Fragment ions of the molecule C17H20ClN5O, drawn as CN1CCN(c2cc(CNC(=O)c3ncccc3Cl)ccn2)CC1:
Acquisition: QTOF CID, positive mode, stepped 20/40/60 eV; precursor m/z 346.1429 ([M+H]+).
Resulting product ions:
mz,Abundance,Ion
176.083,100,
346.144,67,C17H21ClN5O+
289.086,55,C14H14ClN4O+
134.085,19,C8H10N2+
202.098,10,C11H12N3O+
149.095,8,
114.011,7,C5H5ClN+
148.088,4,C8H10N3+
